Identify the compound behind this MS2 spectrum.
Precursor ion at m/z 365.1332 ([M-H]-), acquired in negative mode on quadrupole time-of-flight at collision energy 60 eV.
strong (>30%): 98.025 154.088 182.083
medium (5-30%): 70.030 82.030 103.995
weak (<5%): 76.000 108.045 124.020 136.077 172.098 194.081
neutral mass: 366.1403
precursor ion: C15H20F3N2O5-
fragments: 182.083 C9H12NO3-, 154.088 C8H12NO2-, 98.025 C4H4NO2-
formula: C15H21F3N2O5
rdbe: 5
groups: carboxylic acid; amide; lactam; trifluoromethyl
smiles: O=C(O)CCN(CC1CCCO1)C(=O)C1CC(=O)N(CC(F)(F)F)C1
